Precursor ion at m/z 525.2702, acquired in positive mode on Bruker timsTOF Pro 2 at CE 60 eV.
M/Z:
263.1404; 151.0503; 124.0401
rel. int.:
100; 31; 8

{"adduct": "[2M+H]+", "formula": "C14H18N2O3", "fragments": "263.1404 C14H19N2O3+; 151.0503 C7H7N2O2+; 124.0401 C6H6NO2+", "groups": "amide; alcohol; pyridine; pyrrolidine", "smiles": "O=C(c1cncc(O)c1)N1CCC(O)C12CCCC2", "name": "1-(5-hydroxypyridine-3-carbonyl)-1-azaspiro[4.4]nonan-4-ol"}
